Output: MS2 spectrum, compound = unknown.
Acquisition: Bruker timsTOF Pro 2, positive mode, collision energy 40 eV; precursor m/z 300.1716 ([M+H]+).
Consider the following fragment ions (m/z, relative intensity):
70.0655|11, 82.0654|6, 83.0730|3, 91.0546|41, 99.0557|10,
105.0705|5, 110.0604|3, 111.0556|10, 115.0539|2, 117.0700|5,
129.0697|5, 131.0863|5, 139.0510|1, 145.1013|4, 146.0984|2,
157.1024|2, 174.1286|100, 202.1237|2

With [M+H]+ as the ion type, we get M = 300.1716 - 1.0073 = 299.1643.
Against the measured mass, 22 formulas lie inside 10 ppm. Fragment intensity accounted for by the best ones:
C14H22FN3O3 -0.7 ppm, 95%
C17H21N3O2 +3.2 ppm, 99%
C10H18FN9O +8.3 ppm, 99%
Parsimony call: C17H21N3O2 (+3.2 ppm, RDBE 9) beats C10H18FN9O, which covers the fragments equally but needs more heteroatom kinds.
Observed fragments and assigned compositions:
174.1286 C12H16N+, loss of C5H6N2O2
111.0556 C5H7N2O+, loss of C12H15NO
99.0557 C4H7N2O+, loss of C13H15NO
91.0546 C7H7+, loss of C10H15N3O2; benzyl/tropylium
70.0655 C4H8N+, loss of C13H14N2O2; pyrrolinium (proline/pyrrolidine immonium)
Substructure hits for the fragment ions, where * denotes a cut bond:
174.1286 *CN1CCCC1Cc1ccccc1
99.0557 *Nc1cc(C)on1
91.0546 *Cc1ccccc1
70.0655 *C1CCCN1*
Name: 2-(2-benzylpyrrolidin-1-yl)-N-(5-methyl-1,2-oxazol-3-yl)acetamide; Formula: C17H21N3O2; SMILES: Cc1cc(NC(=O)CN2CCCC2Cc2ccccc2)no1
Alternative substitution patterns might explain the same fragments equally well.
